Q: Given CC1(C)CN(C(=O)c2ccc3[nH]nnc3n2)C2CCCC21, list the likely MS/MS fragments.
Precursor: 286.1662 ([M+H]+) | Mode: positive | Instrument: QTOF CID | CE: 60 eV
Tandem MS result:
79.055 4%, 81.070 7%, 91.029 33%, 93.046 3%, 108.081 2%, 109.102 2%, 119.024 58%, 119.036 100%, 138.128 3%, 147.031 3%
CCS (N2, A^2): 168.0
